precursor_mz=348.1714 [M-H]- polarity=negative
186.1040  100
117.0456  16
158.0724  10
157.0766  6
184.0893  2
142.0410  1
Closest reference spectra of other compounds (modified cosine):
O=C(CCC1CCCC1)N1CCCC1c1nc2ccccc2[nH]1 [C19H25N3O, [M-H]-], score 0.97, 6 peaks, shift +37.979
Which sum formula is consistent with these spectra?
C21H23N3O2
Write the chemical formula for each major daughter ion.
186.1040 C11H12N3-; 158.0724 C9H8N3-; 157.0766 C10H9N2-; 117.0456 C7H5N2-
Which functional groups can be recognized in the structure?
amide, methoxy, benzene ring, pyrrolidine, imidazole
Proposed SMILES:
COc1ccccc1CCC(=O)N1CCCC1c1nc2ccccc2[nH]1
Instrument:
Bruker timsTOF Pro 2
Collision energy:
40 eV
Collision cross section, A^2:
255.8
